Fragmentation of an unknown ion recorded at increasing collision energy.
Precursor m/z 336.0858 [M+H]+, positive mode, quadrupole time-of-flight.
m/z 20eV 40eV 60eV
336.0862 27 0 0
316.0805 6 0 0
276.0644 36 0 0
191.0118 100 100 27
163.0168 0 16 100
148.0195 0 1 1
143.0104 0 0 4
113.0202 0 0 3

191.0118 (C8H3F4O+) rules the low-energy spectrum, and 163.0168 (C7H3F4+) rules the high-energy one.
Give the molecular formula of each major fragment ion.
276.0644 C12H10F4NO2+, 191.0118 C8H3F4O+, 163.0168 C7H3F4+
Empirical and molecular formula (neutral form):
C14H13F4NO4
Give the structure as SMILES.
COC(=O)C1CN(C(=O)c2ccc(F)cc2C(F)(F)F)CCO1
